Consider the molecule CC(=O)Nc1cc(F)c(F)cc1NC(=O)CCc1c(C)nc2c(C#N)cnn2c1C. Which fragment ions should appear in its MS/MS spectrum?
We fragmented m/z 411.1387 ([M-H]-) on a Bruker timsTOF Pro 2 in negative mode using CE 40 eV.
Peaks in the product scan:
143.043 [100];
167.043 [8];
171.068 [5];
185.053 [34];
199.099 [14];
223.063 [5];
225.079 [40];
351.118 [9]
Ion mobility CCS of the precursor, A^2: 195.5
